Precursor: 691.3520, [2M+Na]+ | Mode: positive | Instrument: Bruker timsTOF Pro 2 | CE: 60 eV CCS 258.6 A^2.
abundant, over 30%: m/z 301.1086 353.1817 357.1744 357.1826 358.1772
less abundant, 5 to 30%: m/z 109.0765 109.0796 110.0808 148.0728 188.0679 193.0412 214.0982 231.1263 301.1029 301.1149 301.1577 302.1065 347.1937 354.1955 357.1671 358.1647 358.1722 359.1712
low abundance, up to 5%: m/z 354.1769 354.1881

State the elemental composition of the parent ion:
C34H52N8NaO2S2+
Note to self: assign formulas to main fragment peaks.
193.0412 C7H10N2NaOS+; 109.0765 C6H9N2+
m/z 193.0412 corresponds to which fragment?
C7H10N2NaOS+
Best-fit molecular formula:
C17H26N4OS
Give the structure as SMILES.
Cc1nn(C(C)(C)C)cc1C(C)NC(=O)NCc1ccc(C)s1
